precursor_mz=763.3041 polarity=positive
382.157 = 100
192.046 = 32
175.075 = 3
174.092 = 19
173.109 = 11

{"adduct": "[2M+H]+", "formula": "C21H20FN3O3", "groups": "amide, lactam, benzene ring, aryl fluoride", "smiles": "O=C1CCc2cc(C(=O)NC3CCC(=O)NC3c3ccccc3)c(F)cc2N1", "instrument": "Bruker timsTOF Pro 2", "collision_energy": "40 eV", "ccs": "273.8"}
